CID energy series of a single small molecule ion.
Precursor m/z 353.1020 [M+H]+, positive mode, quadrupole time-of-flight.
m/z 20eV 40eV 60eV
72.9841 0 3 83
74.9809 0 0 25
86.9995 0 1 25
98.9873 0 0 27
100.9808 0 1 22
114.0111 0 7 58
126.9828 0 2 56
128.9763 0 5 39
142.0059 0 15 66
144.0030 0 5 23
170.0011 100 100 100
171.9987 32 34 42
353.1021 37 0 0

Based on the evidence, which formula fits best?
C15H17ClN4O4
Deduced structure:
C1OCC(NC(=O)c2cnc(OC)c(Cl)c2)C1Oc1cnn(C)c1
